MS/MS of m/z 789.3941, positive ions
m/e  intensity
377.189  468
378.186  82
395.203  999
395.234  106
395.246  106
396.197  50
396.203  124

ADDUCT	[2M+H]+
FORMULA	C20H30N2O4S
SMILES	C(O)C1(CC)CCCN(C(=O)CCc2ccc(S(=O)(=O)NC3CC3)cc2)C1
INSTRUMENT	Bruker timsTOF Pro 2
COLLISION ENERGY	40 eV
CCS	273.9
